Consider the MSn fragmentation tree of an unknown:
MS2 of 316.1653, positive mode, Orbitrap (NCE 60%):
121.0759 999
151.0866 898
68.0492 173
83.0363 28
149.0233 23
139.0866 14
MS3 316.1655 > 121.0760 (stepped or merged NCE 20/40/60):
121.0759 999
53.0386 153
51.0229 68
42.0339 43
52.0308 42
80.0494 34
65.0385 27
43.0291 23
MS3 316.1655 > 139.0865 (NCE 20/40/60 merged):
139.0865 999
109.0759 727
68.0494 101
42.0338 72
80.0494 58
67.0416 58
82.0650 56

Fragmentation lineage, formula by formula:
C17H22N3O3+ -(C10H13NO3)-> C7H9N2+
C17H22N3O3+ -(C10H11NO2)-> C7H11N2O+
ADDUCT: [M+H]+
FORMULA: C17H21N3O3
SMILES: C(=O)(COc1ccccc1C)NCc1nn(C)c2c1COCC2
